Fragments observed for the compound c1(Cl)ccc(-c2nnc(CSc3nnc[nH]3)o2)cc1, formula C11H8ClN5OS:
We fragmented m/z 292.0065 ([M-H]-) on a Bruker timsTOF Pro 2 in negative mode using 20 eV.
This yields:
strong (>30%): 292.0076 [C11H7ClN5OS-] 98.9899 99.9978 [C2H2N3S-] 138.0003
medium (5-30%): 110.9894 124.9922 136.9925 251.9882
weak (<5%): 218.0233 154.0063
